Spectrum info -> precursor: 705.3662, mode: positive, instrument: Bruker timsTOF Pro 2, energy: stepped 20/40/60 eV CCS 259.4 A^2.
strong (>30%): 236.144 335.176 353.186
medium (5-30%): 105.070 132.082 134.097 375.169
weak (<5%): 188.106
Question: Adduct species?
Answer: [2M+H]+
Question: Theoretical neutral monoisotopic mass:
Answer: 352.1787
Question: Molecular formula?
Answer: C21H24N2O3
Question: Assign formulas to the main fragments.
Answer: 353.186 C21H25N2O3+, 335.176 C21H23N2O2+, 132.082 C9H10N+
Question: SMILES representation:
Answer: N(Cc1cccc(CO)c1)C(=O)C1CC(=O)N(c2ccccc2CC)C1
